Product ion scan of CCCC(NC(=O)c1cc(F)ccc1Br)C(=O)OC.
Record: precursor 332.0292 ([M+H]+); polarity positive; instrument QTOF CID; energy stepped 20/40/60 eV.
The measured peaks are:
94.022   17 = C6H3F+; 172.940   38 = C6H3BrF+; 200.936   100 = C7H3BrFO+; 272.008   29 = C11H12BrFNO+
Collision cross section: 160.1
